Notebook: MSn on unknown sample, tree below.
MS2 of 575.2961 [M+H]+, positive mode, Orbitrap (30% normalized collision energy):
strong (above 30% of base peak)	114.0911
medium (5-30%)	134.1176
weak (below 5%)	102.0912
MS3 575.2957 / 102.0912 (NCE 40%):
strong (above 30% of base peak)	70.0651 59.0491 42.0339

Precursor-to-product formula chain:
C30H43N2O9+, minus C25H31NO8 gives C5H12NO+
Formula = C30H42N2O9
Class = Benzenoids > Benzene and substituted derivatives > Benzophenones
Smiles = CCc1c(O)cc(O)c(C(=O)c2ccc(OCCN3CCOCC3)c(OC)c2)c1CC(=O)N(CCOC)CCOC
